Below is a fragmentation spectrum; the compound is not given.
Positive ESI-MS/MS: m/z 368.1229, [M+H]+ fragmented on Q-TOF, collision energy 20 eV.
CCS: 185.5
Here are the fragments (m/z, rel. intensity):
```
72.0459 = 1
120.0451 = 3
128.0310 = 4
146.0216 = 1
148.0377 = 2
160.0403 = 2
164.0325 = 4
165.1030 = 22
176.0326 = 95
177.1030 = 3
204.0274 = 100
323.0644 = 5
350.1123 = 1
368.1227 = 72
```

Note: [M+H]+ assumed; M = 368.1229 - 1.0073 = 367.1156 Da.
Mass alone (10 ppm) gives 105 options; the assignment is C17H16F3N3O3, error +3.4 ppm, RDBE 10.
Assign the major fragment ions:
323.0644 C15H10F3N2O3+, loss of dimethylamine or ethylamine (C2H7N)
204.0274 C8H5F3NO2+, loss of C9H12N2O
176.0326 C7H5F3NO+, loss of C10H12N2O2
164.0325 C6H5F3NO+, loss of C11H12N2O2
128.0310 C6H4F2N+, loss of C11H13FN2O3
The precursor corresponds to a C17H16F3N3O3 species with structure CN(C)C(=O)c1ccc(NC(=O)COc2cccc(C(F)(F)F)n2)cc1.
